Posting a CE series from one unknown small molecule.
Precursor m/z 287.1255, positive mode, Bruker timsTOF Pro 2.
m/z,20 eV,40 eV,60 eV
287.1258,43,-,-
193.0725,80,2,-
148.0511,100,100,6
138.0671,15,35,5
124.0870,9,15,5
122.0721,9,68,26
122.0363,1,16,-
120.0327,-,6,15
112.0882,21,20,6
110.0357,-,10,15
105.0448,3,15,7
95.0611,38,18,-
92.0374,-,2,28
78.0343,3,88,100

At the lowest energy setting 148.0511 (C7H6N3O+) is the base peak; at the highest, 78.0343 (C5H4N+) is.
PRECURSOR_TYPE: [M+H]+
Fragment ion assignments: 193.0725 C8H9N4O2+; 148.0511 C7H6N3O+; 138.0671 C6H8N3O+; 124.0870 C6H10N3+; 122.0721 C6H8N3+; 122.0363 C5H4N3O+; 112.0882 C5H10N3+; 110.0357 C4H4N3O+
Candidate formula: C13H14N6O2
Annotation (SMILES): N(C(=O)Cn1nc2ccccn2c1=O)c1cc(CC)n[nH]1
